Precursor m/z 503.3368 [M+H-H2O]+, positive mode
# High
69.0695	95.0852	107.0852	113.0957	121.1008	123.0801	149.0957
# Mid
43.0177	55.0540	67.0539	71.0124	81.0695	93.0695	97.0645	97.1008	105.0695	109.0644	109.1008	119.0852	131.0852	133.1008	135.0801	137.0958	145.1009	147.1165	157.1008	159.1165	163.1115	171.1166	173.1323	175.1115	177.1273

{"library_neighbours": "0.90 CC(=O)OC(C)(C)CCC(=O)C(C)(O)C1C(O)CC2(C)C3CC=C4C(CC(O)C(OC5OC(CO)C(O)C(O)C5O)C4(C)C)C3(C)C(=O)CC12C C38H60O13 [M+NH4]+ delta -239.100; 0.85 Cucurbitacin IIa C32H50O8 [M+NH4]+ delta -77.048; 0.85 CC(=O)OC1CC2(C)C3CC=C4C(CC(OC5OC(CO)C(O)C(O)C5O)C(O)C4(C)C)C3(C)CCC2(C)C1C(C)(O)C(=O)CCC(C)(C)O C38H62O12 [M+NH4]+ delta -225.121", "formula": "C30H48O7", "fragments": "149.0957 C10H13O+; 133.1008 C10H13+; 123.0801 C8H11O+; 121.1008 C9H13+; 113.0957 C7H13O+; 107.0852 C8H11+; 95.0852 C7H11+; 69.0695 C5H9+", "rdbe": "7", "class": "Steroids and steroid derivatives", "groups": "ketone, alcohol, steroid-type tetracycle", "smiles": "CC(C)(O)CCC(=O)C(C)(O)C1C(O)CC2(C)C3CC=C4C(CC(O)C(O)C4(C)C)C3(C)C(=O)CC12C", "name": "Cucurbitacin IIb", "instrument": "Orbitrap ID-X", "collision_energy": "NCE 60%"}
